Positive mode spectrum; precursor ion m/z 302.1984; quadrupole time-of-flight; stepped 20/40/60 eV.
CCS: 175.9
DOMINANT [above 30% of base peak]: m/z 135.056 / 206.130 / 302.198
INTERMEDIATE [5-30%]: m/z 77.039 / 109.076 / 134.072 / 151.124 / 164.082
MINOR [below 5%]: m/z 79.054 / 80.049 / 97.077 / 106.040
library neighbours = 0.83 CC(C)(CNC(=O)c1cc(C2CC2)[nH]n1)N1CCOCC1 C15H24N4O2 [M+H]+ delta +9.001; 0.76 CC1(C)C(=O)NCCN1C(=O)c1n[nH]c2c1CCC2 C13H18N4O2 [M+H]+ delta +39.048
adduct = [M+H]+
candidate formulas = C8H25ClFN9 (+1.9 ppm), C16H23N5O (+2.9 ppm), C15H27NO5 (+7.3 ppm); 10 CHNOPSFCl formulas within 10 ppm
formula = C16H23N5O
fragments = 206.130 C11H16N3O+; 164.082 C8H10N3O+; 151.124 C9H15N2+; 135.056 C7H7N2O+; 134.072 C7H8N3+
smiles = Cc1cc(C)n(CC(C)CNC(=O)c2cc(C3CC3)[nH]n2)n1
